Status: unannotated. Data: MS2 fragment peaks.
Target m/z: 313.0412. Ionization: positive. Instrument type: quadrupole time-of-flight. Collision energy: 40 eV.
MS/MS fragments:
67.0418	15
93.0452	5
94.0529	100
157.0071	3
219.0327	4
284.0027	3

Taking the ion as [M+H]+, the neutral mass is 313.0412 - 1.0073 = 312.0339 Da.
formula_candidates=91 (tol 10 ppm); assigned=C13H13ClN2O3S; error=+1.2 ppm; rdbe=8
Fragment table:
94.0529 C5H6N2+, loss of C8H8ClO3S
93.0452 C5H5N2+, loss of C8H9ClO3S
Bond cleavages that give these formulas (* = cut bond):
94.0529 *Nc1cccnc1
93.0452 *Nc1cccnc1
Note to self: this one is CCOc1ccc(Cl)cc1S(=O)(=O)Nc1cccnc1, C13H13ClN2O3S.
